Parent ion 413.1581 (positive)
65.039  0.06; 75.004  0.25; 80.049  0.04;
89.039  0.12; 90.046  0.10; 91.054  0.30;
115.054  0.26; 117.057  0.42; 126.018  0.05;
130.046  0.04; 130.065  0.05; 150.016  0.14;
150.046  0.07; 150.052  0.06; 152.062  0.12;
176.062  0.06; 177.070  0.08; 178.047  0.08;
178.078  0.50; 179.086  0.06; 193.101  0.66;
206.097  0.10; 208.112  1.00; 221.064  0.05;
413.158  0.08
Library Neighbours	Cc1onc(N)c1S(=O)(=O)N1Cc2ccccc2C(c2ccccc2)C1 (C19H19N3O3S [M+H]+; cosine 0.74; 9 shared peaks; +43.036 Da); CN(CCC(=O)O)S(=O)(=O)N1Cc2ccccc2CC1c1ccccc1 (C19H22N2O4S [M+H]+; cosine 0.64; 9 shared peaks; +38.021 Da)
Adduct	[M+H]+
Neutral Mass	412.1511
Formula	C22H19F3N4O
Precursor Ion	C22H20F3N4O+
Fragments	208.112 C15H14N+, 193.101 C15H13+, 115.054 C9H7+, 91.054 C7H7+, 89.039 C7H5+
Smiles	O=C(c1nnn(C2CC2)c1C(F)(F)F)N1Cc2ccccc2C(c2ccccc2)C1
Instrument	Orbitrap ID-X, MSn scans merged into one pseudo-MS2
Collision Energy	NCE 20/30/40/60 merged
